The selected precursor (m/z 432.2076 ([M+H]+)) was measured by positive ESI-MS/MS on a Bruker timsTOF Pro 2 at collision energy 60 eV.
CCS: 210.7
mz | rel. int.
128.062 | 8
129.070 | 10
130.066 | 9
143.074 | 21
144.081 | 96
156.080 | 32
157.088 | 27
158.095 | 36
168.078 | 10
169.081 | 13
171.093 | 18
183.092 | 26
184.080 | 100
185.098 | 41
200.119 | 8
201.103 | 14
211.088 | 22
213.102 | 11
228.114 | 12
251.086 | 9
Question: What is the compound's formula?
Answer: C21H29N5O3S
Question: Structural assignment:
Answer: Cc1c(C(=O)NC2CCC(C)CC2)nnn1-c1cccc2c1CCN(S(C)(=O)=O)C2
